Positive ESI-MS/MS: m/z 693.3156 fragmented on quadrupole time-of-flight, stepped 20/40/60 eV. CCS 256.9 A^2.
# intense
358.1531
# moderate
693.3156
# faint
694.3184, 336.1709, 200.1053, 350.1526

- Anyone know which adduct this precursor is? [2M+Na]+
- What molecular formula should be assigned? C20H21N3O2
- Best-matching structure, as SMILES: COc1cccc(C2CCCN2C(=O)Nc2ccc3[nH]ccc3c2)c1
